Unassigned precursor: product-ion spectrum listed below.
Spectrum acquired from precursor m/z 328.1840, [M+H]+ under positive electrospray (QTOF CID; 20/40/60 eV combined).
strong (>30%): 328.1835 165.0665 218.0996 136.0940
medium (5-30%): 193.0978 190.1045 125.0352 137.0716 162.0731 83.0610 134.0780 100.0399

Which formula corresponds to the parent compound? C16H23F2N3O2
Moieties: amide, piperidine
Give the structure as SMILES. O=C(CCc1nc(C2CCCC2)no1)N1CCCCC1C(F)F
Annotated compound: 3-(3-cyclopentyl-1,2,4-oxadiazol-5-yl)-1-[2-(difluoromethyl)piperidin-1-yl]propan-1-one
